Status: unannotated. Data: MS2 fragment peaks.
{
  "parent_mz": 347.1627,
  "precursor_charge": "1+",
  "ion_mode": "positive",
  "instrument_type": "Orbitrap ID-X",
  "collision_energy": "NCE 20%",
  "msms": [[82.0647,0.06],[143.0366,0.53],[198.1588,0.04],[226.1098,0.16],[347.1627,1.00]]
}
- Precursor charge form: [M+H]+
- Formula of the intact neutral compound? C18H23ClN4O
- SMILES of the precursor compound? Cc1c(Cl)c(CN2CCC(NC(=O)c3ccccc3)CC2)nn1C
